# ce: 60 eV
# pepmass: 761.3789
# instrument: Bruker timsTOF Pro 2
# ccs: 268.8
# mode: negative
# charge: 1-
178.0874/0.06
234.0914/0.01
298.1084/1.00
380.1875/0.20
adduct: [2M-H]-
formula: C23H27NO4
fragments: 380.1875 C23H26NO4-, 298.1084 C17H16NO4-, 178.0874 C10H12NO2-
name: 3-{4-[4-(cyclohexyloxy)benzoyl]morpholin-2-yl}phenol
smiles: O=C(c1ccc(OC2CCCCC2)cc1)N1CCOC(c2cccc(O)c2)C1
